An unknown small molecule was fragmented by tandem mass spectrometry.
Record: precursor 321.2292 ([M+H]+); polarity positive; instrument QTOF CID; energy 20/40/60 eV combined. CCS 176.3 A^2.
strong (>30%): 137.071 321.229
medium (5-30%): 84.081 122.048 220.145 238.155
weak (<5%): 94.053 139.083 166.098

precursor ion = C17H29N4O2+
diagnostic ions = 84.081 = tetrahydropyridinium (piperidine type)
formula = C17H28N4O2
rdbe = 6
groups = amide, tertiary amine, piperidine, morpholine, pyrazole
smiles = CC1CN(C2CCN(C(=O)c3cc(C(C)C)[nH]n3)CC2)CCO1
